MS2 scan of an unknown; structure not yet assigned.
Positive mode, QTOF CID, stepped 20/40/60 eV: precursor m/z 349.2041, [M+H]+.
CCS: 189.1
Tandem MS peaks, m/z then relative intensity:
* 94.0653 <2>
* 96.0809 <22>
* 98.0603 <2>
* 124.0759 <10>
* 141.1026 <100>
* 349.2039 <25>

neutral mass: 348.1962
precursor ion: C18H26FN4O2+
fragments: 141.1026 C7H13N2O+; 124.0759 C7H10NO+; 96.0809 C6H10N+
formula: C18H25FN4O2
rdbe: 8
groups: amide; tertiary amine; aniline nitrogen; benzene ring; piperazine; pyrrolidine; aryl fluoride
smiles: CC(C(=O)N1CCN(c2ccc(F)cc2)CC1)N1CCC(C(N)=O)C1
